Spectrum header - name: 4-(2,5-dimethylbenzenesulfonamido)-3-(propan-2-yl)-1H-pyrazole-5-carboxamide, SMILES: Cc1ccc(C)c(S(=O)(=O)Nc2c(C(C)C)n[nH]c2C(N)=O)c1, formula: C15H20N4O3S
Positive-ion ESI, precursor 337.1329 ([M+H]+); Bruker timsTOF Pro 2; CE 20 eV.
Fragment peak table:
* 168.101|100
* 320.107|35
* 133.065|13
* 337.134|8
* 256.144|6
* 152.082|4
* 153.079|4
* 151.099|4
* 322.104|3
* 167.093|3
